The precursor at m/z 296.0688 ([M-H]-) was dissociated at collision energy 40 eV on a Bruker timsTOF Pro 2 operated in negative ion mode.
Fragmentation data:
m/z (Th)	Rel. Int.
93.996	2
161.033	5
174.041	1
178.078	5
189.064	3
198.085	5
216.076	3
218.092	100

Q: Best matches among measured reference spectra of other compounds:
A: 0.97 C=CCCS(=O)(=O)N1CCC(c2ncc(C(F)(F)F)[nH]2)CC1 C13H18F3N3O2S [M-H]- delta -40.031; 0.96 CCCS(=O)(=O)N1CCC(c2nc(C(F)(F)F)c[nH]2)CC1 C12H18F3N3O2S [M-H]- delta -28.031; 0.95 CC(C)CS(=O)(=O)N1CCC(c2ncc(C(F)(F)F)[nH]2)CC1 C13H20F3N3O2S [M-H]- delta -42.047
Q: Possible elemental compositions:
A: C10H14F3N3O2S (+0.7 ppm), C9H16ClF4NO3 (+2.0 ppm), C13H16FN3S2 (-3.0 ppm), C9H12N7O3P (+7.2 ppm); 44 CHNOPSFCl formulas within 10 ppm
Q: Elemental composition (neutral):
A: C10H14F3N3O2S
Q: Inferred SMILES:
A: CS(=O)(=O)N1CCC(c2ncc(C(F)(F)F)[nH]2)CC1
